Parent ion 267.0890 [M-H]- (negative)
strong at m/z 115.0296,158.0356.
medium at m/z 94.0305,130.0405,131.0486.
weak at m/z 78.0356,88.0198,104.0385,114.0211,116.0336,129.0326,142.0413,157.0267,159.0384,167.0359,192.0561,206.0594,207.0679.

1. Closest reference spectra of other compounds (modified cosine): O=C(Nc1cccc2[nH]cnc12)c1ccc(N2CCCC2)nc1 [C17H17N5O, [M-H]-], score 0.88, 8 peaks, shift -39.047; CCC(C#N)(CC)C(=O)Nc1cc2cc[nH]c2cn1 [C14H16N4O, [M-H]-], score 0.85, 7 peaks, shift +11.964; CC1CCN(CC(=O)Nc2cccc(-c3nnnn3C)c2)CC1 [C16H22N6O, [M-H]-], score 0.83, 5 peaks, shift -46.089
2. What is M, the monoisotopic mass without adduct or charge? 268.0960
3. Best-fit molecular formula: C14H12N4O2
4. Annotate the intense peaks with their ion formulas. 158.0356 C8H4N3O-, 130.0405 C7H4N3-, 115.0296 C7H3N2-, 94.0305 C5H4NO-, 78.0356 C5H4N-
5. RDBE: 11
6. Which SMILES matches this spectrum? COc1ncccc1C(=O)Nc1cccc2[nH]cnc12
7. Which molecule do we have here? N-(1H-1,3-benzodiazol-4-yl)-2-methoxypyridine-3-carboxamide
8. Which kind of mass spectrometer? Bruker timsTOF Pro 2
9. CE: 60 eV
10. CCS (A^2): 161.0
